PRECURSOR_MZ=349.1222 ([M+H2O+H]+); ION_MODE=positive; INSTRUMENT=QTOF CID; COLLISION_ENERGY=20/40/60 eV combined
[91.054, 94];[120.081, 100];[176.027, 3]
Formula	C17H18N2O3S
Fragments	120.081 C8H10N+; 91.054 C7H7+
Diagnostic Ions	91.054 = benzyl/tropylium
Smiles	Cc1cccc2oc(CCNS(=O)(=O)Cc3ccccc3)nc12
